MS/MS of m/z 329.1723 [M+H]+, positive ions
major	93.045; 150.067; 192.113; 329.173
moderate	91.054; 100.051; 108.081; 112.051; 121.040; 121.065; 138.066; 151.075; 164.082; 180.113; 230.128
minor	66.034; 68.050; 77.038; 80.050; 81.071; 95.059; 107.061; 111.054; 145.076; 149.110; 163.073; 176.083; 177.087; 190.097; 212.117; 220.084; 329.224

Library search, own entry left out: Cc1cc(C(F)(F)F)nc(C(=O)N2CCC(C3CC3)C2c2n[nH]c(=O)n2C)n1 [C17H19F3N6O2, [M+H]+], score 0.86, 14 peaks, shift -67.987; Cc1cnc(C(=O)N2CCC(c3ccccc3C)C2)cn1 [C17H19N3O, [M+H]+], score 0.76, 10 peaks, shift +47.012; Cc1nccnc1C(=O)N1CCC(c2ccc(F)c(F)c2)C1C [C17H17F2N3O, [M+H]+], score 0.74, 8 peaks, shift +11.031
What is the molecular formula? C16H20N6O2
Fragment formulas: 192.113 C10H14N3O+, 150.067 C7H8N3O+, 138.066 C6H8N3O+, 112.051 C4H6N3O+, 93.045 C5H5N2+
Best-matching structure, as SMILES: Cc1ccnc(C(=O)N2CCC(C3CC3)C2c2n[nH]c(=O)n2C)n1
Which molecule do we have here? 3-[3-cyclopropyl-1-(4-methylpyrimidine-2-carbonyl)pyrrolidin-2-yl]-4-methyl-4,5-dihydro-1H-1,2,4-triazol-5-one
Which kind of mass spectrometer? Bruker timsTOF Pro 2
Collision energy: stepped 20/40/60 eV
CCS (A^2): 178.8
